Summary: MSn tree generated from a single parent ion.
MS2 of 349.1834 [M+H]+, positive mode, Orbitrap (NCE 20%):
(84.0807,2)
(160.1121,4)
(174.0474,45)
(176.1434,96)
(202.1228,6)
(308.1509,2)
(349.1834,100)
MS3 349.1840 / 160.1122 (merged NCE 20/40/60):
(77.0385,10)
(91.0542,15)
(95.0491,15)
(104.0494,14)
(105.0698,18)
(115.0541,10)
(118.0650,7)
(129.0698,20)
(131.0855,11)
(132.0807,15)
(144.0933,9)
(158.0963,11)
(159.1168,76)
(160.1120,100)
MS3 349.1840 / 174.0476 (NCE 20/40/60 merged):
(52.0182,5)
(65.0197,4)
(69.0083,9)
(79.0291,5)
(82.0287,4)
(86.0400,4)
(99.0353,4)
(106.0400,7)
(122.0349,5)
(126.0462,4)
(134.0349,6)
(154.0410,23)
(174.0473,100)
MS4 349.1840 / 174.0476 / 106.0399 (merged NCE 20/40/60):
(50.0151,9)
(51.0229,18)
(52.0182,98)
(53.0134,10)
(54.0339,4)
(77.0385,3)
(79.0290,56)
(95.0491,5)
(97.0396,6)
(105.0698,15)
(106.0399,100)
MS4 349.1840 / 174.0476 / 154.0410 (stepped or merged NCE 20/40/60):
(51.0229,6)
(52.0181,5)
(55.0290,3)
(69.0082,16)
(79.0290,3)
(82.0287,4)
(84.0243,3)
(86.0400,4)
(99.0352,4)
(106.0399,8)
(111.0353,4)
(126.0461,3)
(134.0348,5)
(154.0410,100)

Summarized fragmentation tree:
C18H23F2N4O+, minus C7H9F2N3O gives C11H14N+
C18H23F2N4O+, minus C12H17N gives C6H6F2N3O+, minus CH2F2O gives C5H4N3+
C18H23F2N4O+, minus C12H17N gives C6H6F2N3O+, minus FH gives C6H5FN3O+
1. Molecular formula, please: C18H22F2N4O
2. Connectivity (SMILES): Cc1ccccc1C1CCN(C(=O)Nc2ccn(CC(F)F)n2)CC1
